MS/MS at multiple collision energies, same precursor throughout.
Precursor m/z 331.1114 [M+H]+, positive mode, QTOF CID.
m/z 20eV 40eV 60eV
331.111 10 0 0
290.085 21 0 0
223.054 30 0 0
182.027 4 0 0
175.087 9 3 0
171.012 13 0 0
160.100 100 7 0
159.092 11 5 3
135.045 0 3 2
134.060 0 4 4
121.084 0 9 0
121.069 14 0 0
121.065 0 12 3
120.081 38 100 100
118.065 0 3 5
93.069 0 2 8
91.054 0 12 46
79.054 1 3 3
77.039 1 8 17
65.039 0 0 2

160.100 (C10H12N2+) rules the low-energy spectrum, and 120.081 (C8H10N+) rules the high-energy one.
Fragments	290.085 C15H16NO3S+, 223.054 C10H11N2O2S+, 171.012 C7H7O3S+, 160.100 C10H12N2+, 159.092 C10H11N2+, 120.081 C8H10N+, 91.054 C7H7+, 77.039 C6H5+
Formula	C17H18N2O3S
Smiles	COc1ccccc1S(=O)(=O)N(CCC#N)c1cccc(C)c1
Name	N-(2-cyanoethyl)-2-methoxy-N-(3-methylphenyl)benzene-1-sulfonamide
